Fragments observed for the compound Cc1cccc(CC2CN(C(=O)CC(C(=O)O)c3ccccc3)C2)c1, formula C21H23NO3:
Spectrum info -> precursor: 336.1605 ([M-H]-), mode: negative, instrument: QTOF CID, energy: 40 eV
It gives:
103.056,1.000 (C8H7-)
131.050,0.122 (C9H7O-)
131.056,0.046
131.087,0.078 (C10H11-)
175.041,0.164 (C10H7O3-)
CCS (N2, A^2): 187.7
